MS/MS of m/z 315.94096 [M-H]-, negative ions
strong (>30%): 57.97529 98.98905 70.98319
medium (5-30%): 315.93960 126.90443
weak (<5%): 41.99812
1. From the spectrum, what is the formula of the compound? C9H8IN3S
2. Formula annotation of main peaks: 126.90443 I-; 98.98905 C2HN3S-
3. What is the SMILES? c1cc(CSc2ncn[nH]2)ccc1I
4. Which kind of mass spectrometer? Orbitrap ID-X, MSn scans merged into one pseudo-MS2
5. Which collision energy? NCE 20/30/40/60 merged
